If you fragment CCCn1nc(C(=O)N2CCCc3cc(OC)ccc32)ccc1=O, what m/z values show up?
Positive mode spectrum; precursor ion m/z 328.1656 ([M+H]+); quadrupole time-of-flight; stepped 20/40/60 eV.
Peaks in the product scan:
DOMINANT (30-100%): m/z 148.076,163.100,165.067,328.166
INTERMEDIATE (5-30%): m/z 95.015,130.066,147.069,162.092,286.119
MINOR (0-5%): m/z 119.073,123.020,131.073,162.056
